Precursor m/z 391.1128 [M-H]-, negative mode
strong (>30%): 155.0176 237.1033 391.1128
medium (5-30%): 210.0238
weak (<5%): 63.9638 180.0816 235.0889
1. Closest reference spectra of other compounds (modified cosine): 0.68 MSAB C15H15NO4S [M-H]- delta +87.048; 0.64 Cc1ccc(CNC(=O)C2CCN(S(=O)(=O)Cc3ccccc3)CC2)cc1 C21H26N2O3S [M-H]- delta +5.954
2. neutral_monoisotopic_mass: 392.1195
3. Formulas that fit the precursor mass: C13H20F4N2O7 (-1.5 ppm), C22H20N2O3S (+1.6 ppm), C16H18FN6O3P (+9.9 ppm); 164 CHNOPSFCl formulas within 10 ppm
4. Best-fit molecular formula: C22H20N2O3S
5. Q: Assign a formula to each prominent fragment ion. 237.1033 C15H13N2O-; 210.0238 C9H8NO3S-; 155.0176 C7H7O2S-
6. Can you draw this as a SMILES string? O=C(CNS(=O)(=O)Cc1ccccc1)Nc1ccc2c(c1)Cc1ccccc1-2
7. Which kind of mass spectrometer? Bruker timsTOF Pro 2
8. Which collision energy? 20 eV
9. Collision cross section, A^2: 201.1
